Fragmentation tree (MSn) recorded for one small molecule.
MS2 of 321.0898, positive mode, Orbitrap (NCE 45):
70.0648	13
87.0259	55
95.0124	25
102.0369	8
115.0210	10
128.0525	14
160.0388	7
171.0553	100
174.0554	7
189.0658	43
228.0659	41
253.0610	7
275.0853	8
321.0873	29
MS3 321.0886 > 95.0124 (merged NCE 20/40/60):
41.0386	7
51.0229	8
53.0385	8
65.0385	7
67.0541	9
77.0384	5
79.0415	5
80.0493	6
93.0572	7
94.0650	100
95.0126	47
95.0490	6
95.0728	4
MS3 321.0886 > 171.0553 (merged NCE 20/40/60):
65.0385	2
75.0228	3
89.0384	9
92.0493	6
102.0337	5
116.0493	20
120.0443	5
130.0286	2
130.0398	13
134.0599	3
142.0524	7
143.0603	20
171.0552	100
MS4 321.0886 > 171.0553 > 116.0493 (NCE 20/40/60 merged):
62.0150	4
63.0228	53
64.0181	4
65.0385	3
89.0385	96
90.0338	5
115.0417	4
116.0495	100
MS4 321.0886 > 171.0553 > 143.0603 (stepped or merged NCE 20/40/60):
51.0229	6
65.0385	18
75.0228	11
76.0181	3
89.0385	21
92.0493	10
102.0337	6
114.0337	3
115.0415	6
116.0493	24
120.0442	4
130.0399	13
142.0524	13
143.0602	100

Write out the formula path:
C15H17N2O4S+ -(C10H14N2O2S)-> C5H3O2+
C15H17N2O4S+ -(C5H10O3S)-> C10H7N2O+ -(C2HNO)-> C8H6N+
C15H17N2O4S+ -(C5H10O3S)-> C10H7N2O+ -(CO)-> C9H7N2+
Question: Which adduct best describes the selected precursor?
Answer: [M+H]+
Question: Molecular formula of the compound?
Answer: C15H16N2O4S
Question: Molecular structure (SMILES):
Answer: C1(CN2C(=O)c3ccccc3C2=O)NC(C(=O)O)C(C)(C)S1
Question: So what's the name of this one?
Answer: 2-[(1,3-dioxo-1,3-dihydro-2H-isoindol-2-yl)methyl]-5,5-dimethyl-1,3-thiazolidine-4-carboxylic acid
